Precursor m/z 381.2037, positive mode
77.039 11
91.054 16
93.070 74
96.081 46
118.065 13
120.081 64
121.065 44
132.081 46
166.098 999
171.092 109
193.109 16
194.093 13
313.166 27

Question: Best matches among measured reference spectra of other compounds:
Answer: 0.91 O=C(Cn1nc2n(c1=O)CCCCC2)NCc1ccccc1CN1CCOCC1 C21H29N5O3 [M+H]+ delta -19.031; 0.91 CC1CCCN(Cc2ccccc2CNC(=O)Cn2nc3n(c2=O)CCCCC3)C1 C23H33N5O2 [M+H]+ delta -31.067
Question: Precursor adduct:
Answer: [M+H]+
Question: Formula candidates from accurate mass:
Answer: C18H33ClO6 (-0.4 ppm), C20H24N6O2 (+0.9 ppm), C15H27F3N6S (-1.5 ppm), C18H37O2PS2 (-2.2 ppm); 64 CHNOPSFCl formulas within 10 ppm
Question: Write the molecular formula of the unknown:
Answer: C20H24N6O2
Question: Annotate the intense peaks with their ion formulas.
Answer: 171.092 C11H11N2+; 166.098 C8H12N3O+; 132.081 C9H10N+; 120.081 C8H10N+; 93.070 C7H9+
Question: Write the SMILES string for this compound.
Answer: O=C(Cn1nc2n(c1=O)CCCCC2)NCc1ccccc1Cn1cccn1
Question: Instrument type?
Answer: Bruker timsTOF Pro 2
Question: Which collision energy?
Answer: 40 eV
Question: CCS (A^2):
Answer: 187.1
